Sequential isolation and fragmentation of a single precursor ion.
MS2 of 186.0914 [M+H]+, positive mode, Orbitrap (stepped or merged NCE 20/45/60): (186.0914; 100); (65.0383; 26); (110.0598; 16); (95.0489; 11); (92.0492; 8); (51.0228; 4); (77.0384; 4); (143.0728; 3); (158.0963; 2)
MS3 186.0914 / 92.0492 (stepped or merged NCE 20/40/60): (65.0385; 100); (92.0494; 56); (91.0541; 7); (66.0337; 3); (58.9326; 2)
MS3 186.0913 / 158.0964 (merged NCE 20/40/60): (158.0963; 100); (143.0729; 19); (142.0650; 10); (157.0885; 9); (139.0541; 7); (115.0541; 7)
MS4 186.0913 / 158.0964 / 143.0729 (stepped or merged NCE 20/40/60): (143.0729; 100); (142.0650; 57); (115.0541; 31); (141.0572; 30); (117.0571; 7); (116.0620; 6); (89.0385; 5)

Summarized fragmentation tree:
C12H12NO+, minus C6H6O gives C6H6N+
C12H12NO+, minus CO gives C11H12N+, minus CH3 gives C10H9N+
Question: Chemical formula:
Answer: C12H11NO
Question: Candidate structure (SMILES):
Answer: c1c(C)ccc(=O)n1-c1ccccc1
Question: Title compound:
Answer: Pirfenidone
